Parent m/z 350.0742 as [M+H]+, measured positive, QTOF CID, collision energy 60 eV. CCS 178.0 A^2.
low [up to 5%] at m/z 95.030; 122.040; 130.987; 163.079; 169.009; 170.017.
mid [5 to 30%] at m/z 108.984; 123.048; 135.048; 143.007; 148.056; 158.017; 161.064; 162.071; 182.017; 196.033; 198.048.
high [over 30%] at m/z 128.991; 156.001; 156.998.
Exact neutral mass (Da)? 349.0663. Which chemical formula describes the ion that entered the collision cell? C13H18ClFN3O3S+. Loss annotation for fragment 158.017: C6H12N2O3S. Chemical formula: C13H17ClFN3O3S. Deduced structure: c1cc(F)c(Cl)cc1N1CCC(NC(=O)CS(=O)(=O)NC)C1.
